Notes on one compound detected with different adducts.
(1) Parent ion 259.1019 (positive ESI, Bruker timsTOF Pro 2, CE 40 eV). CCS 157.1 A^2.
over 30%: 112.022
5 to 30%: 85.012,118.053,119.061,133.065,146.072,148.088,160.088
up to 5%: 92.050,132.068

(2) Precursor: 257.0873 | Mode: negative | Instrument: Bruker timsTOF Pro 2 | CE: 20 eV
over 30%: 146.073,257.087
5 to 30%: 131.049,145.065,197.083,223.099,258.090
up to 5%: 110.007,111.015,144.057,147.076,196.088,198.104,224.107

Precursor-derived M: 258.0946 from 259.1019 as [M+H]+, 258.0946 from 257.0873 as [M-H]-.
- Neutral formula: C13H14N4S
- Main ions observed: from the [M+H]+ precursor, 160.088 C9H10N3+; 148.088 C8H10N3+; 146.072 C8H8N3+; 119.061 C7H7N2+; 112.022 C5H6NS+
- Inferred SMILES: Cc1ncsc1CN(C)c1nc2ccccc2[nH]1
- Which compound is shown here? N-methyl-N-[(4-methyl-1,3-thiazol-5-yl)methyl]-1H-1,3-benzodiazol-2-amine
